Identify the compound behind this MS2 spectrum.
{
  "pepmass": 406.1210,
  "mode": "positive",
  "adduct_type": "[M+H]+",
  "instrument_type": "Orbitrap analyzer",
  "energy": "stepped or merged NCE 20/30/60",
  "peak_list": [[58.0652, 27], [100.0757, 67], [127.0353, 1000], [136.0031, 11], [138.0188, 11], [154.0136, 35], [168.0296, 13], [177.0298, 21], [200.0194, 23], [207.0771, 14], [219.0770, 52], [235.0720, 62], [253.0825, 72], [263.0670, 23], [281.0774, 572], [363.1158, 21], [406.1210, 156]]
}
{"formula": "C19H17F2N3O5", "smiles": "CC1COC2Cn3cc(C(=O)NCc4ccc(F)cc4F)c(=O)c(O)c3C(=O)N12", "name": "Cabotegravir"}
